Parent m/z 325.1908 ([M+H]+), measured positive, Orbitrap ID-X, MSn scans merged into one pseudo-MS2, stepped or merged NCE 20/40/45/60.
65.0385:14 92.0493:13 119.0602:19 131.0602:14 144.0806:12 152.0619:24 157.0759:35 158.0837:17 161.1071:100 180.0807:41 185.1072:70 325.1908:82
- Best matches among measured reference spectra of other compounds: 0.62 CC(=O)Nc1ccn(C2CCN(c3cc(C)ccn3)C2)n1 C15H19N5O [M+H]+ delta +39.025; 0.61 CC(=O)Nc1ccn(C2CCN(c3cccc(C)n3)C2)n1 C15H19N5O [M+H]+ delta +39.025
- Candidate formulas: C10H22F2N8O2 (+0.4 ppm), C20H24N2O2 (-0.8 ppm), C13H24N8S (-2.9 ppm), C15H24F4N2O (+3.2 ppm), C14H30Cl2N4 (-3.8 ppm); 13 CHNOPSFCl formulas within 5 ppm
- Which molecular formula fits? C20H24N2O2
- Assigned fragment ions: 185.1072 C12H13N2+, 161.1071 C10H13N2+, 158.0837 C10H10N2+, 157.0759 C10H9N2+, 119.0602 C7H7N2+
- Please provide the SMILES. Cc1cccc(OCC(=O)Nc2ccccc2N2CCCC2)c1C
